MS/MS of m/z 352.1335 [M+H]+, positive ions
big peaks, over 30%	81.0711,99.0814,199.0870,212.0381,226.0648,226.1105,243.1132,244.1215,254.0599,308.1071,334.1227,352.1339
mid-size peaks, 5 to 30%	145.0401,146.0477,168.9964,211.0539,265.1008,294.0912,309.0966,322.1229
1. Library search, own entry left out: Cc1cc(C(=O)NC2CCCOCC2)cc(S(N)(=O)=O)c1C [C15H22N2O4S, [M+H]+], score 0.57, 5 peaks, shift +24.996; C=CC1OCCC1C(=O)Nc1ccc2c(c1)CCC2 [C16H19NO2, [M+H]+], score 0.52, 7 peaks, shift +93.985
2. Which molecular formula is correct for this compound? C16H21N3O4S
3. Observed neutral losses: H2O (water) to 334.1227
4. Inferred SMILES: CN(C)S(=O)(=O)c1cccc(-c2nnc(C3(C)CCOCC3)o2)c1
5. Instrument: Bruker timsTOF Pro 2
6. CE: 40 eV
7. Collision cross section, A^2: 187.9
